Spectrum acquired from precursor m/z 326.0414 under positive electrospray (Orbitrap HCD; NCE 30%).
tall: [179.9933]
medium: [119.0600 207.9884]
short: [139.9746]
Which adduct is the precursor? [M+H]+
Enter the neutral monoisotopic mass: 325.0344
MolecularFormula: C16H11N3OS2
Compound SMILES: c1ccc(-c2noc(Cc3nc(-c4cccs4)cs3)n2)cc1
